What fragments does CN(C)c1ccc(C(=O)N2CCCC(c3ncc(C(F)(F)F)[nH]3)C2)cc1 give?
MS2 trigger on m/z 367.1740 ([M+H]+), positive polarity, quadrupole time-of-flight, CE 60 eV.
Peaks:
- 77.040 | 0.08
- 79.055 | 0.05
- 91.055 | 0.07
- 93.071 | 0.03
- 103.055 | 0.04
- 104.050 | 0.03
- 105.058 | 0.12
- 118.066 | 0.03
- 119.074 | 0.02
- 120.081 | 0.19
- 148.076 | 1.00
CCS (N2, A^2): 184.5
